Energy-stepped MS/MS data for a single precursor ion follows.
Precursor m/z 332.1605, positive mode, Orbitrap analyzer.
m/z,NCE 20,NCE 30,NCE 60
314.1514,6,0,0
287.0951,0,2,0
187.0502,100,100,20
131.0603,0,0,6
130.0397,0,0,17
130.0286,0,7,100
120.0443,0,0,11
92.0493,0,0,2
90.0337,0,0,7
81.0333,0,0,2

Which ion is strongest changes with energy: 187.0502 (C10H7N2O2+) at the low end, 130.0286 (C8H4NO+) at the high end.
Which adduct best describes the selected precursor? [M+H]+
Top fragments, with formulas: 187.0502 C10H7N2O2+, 130.0286 C8H4NO+, 120.0443 C7H6NO+
What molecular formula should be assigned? C17H21N3O4
Suggested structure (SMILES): COCC1(O)CCN(C(=O)c2ccccc2-c2nc(C)no2)CC1
